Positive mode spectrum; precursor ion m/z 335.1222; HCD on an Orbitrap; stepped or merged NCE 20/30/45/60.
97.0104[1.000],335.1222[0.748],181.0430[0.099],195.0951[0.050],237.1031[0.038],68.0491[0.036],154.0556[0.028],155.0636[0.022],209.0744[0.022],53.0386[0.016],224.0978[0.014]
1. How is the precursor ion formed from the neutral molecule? [M+H]+
2. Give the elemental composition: C17H19FN2O2S
3. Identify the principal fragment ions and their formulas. 237.1031 C12H14FN2O2+, 195.0951 C10H15N2S+, 181.0430 C8H9N2OS+, 97.0104 C5H5S+, 68.0491 C4H6N+
4. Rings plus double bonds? 9
5. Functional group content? amide, tertiary amine, benzene ring, pyrrolidine, thiophene, aryl fluoride
6. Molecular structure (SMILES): O=C(COc1ccc(F)cc1)NC1CCN(Cc2ccsc2)C1
